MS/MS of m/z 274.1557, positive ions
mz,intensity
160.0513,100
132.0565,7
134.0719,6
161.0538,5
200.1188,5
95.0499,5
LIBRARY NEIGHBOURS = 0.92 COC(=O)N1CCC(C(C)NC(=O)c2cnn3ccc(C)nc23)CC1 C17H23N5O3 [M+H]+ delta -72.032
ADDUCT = [M+H]+
FORMULA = C15H19N3O2
FRAGMENTS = 200.1188 C12H14N3+; 160.0513 C8H6N3O+; 134.0719 C7H8N3+; 132.0565 C7H6N3+; 95.0499 C6H7O+
SMILES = CCOC1(C(=O)Nc2nc3ccccc3[nH]2)CCCC1
NAME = N-(1H-1,3-benzodiazol-2-yl)-1-ethoxycyclopentane-1-carboxamide
INSTRUMENT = Bruker timsTOF Pro 2
COLLISION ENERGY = 40 eV
CCS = 168.9
